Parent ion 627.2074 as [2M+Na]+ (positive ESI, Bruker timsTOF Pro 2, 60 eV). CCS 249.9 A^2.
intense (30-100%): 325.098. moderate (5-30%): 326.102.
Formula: C16H18N2O2S. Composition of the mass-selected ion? C32H36N4NaO4S2+. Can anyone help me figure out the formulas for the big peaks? 325.098 C16H18N2NaO2S+. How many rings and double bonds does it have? 9.
